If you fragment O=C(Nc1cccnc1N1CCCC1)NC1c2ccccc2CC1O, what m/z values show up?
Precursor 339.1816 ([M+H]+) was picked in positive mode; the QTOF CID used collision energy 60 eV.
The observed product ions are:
TALL, >30%: 105.070 [C8H9+],120.056 [C6H6N3+],122.072 [C6H8N3+],148.051 [C7H6N3O+] | MEDIUM, 5-30%: 93.045 [C5H5N2+],133.065 [C9H9O+],136.051 [C6H6N3O+],162.103 [C9H12N3+]
